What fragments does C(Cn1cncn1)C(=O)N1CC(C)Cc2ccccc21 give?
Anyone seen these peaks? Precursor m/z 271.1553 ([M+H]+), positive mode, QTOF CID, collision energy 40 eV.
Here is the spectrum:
'132.045': 1.00 <C8H6NO+>
'132.082': 0.47 <C9H10N+>
'146.061': 0.18 <C9H8NO+>
'146.097': 0.13 <C10H12N+>
'160.113': 0.08 <C11H14N+>
'174.092': 0.16 <C11H12NO+>
'202.123': 0.18 <C13H16NO+>
CCS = 168.5
